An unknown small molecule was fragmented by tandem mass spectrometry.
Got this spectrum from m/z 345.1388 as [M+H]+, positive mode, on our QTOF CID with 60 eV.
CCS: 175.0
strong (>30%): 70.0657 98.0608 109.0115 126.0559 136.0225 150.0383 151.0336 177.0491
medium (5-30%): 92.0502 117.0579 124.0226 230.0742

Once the [M+H]+ adduct is accounted for, M = 345.1388 - 1.0073 = 344.1315 Da.
Within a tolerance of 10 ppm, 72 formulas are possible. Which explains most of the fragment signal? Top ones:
C14H21FN4O3S -0.9 ppm, 97%
C17H20N4O2S +2.4 ppm, 97%
C15H25N2O3PS -2.4 ppm, 97%
C16H25ClN2O2S -2.9 ppm, 97%
Result: C17H20N4O2S (+2.4 ppm, RDBE 10). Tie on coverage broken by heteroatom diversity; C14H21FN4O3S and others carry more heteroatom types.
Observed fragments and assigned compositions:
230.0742 C12H12N3S+, loss of C5H9NO2
177.0491 C9H9N2S+, loss of C8H12N2O2
151.0336 C7H7N2S+, loss of C10H14N2O2
136.0225 C7H6NS+, loss of C10H15N3O2
126.0559 C6H8NO2+, loss of C11H13N3S
98.0608 C5H8NO+, loss of C12H13N3OS
70.0657 C4H8N+, loss of C13H13N3O2S; pyrrolinium (proline/pyrrolidine immonium)
In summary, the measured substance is O=C(NCCNc1nc2ccccc2s1)C1CC(=O)N(C2CC2)C1, of composition C17H20N4O2S.
